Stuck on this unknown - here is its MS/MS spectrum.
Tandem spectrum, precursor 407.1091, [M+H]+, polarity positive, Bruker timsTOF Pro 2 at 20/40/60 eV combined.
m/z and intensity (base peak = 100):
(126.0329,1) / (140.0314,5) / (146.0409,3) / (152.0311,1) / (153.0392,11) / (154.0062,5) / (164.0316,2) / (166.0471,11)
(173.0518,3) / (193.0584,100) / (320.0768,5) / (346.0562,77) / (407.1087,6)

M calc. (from [M+H]+): 407.1091 - 1.0073 = 406.1018 Da
Of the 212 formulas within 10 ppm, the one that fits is C19H17ClF2N4O2 (+2.5 ppm, RDBE 12).
Assigned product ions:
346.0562 C17H11ClF2N3O+, loss of C2H7NO
320.0768 C16H13ClF2N3+, loss of C3H5NO2
Taken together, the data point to O=C(NCCO)c1ccc(NCc2ccn(-c3ccc(F)cc3F)n2)cc1Cl (C19H17ClF2N4O2).
